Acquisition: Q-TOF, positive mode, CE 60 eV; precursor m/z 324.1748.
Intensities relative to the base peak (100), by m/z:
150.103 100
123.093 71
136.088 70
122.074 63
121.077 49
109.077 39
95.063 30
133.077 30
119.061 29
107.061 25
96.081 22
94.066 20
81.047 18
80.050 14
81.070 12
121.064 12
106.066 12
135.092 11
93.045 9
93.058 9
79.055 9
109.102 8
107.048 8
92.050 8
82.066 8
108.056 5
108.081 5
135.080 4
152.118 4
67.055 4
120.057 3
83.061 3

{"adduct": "[M+H]+", "formula": "C16H25N3O2S", "smiles": "Cn1ncc2c1CCCN(S(=O)(=O)CC13CCC(CC1)C3)C2"}
